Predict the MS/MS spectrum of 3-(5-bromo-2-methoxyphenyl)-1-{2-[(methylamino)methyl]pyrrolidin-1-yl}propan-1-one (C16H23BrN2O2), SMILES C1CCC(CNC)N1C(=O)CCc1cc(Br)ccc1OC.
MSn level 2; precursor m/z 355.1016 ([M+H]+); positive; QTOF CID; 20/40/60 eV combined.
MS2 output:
mz <- c(84.0811, 168.9651, 198.9757, 324.0600, 355.1018)
intensity <- c(124, 328, 334, 1000, 600)
CCS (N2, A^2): 166.7
